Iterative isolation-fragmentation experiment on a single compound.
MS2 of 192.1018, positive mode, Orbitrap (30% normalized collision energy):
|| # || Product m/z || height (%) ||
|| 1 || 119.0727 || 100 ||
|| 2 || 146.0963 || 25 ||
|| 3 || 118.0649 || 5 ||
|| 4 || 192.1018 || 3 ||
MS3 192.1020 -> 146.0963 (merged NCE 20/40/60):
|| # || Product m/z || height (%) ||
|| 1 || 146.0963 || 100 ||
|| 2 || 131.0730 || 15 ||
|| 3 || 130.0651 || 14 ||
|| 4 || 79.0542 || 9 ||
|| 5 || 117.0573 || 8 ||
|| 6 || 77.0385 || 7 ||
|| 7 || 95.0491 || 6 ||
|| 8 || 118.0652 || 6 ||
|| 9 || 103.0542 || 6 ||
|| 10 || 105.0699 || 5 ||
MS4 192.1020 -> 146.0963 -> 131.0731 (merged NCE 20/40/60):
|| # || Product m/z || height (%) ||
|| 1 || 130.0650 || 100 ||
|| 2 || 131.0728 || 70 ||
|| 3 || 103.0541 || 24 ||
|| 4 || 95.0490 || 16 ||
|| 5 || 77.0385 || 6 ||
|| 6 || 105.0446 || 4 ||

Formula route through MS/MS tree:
C11H14NO2+ -(CH2O2)-> C10H12N+ -(CH3)-> C9H9N+
Which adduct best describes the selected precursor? [M+H]+
Formula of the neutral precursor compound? C11H13NO2
Proposed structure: CC(C(=O)O)N1CCc2ccccc21
